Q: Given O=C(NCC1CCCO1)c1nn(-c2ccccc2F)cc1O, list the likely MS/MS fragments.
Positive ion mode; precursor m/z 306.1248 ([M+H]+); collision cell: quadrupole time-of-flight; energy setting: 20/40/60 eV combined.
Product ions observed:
minor: 288.115 [C15H15FN3O2+], 102.035, 85.065 [C5H9O+]
intermediate: 222.068 [C10H9FN3O2+], 122.041, 95.030 [C6H4F+]
dominant: 306.125 [C15H17FN3O3+], 205.042 [C10H6FN2O2+]
CCS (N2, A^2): 171.5
